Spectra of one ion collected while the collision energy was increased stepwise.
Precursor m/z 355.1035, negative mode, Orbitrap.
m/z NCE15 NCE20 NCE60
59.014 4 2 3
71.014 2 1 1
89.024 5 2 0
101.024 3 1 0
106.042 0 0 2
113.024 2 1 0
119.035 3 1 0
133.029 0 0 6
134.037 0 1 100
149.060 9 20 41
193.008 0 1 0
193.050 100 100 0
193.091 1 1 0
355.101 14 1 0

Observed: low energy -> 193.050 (C10H9O4-) base peak; high energy -> 134.037 (C8H6O2-) base peak.
Precursor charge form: [M-H]-. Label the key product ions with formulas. 193.050 C10H9O4-, 149.060 C9H9O2-, 134.037 C8H6O2-. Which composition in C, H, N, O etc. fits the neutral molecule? C16H20O9. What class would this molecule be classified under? Organic oxygen compounds > Organooxygen compounds > Carbohydrates and carbohydrate conjugates. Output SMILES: COc1ccc(C=CC(=O)O)c(OC2OC(CO)C(O)C(O)C2O)c1.
